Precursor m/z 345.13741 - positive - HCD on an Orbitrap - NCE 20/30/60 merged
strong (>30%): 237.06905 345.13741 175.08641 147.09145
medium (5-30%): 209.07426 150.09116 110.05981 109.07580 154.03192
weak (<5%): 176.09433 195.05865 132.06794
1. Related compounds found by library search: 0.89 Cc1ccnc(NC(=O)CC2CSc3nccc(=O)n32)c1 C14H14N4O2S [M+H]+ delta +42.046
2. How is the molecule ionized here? [M+H]+
3. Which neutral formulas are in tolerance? C9H24N6O4S2 (+0.3 ppm), C17H20N4O2S (-1.6 ppm), C18H26Cl2O2 (-2.5 ppm), C19H21ClN2O2 (+2.8 ppm), C14H26F2O3S2 (+2.9 ppm); 33 CHNOPSFCl formulas within 5 ppm
4. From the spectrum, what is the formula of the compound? C17H20N4O2S
5. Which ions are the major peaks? 237.06905 C11H13N2O2S+, 209.07426 C10H13N2OS+, 175.08641 C10H11N2O+, 147.09145 C9H11N2+, 109.07580 C6H9N2+
6. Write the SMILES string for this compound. Cc1cccnc1NC(=O)CC1CSc2nc(C(C)C)cc(=O)n21
